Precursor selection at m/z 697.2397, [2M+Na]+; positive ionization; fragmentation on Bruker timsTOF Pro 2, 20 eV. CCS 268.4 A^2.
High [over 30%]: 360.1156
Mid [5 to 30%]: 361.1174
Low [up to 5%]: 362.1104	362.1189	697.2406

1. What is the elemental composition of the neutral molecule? C19H19N3OS
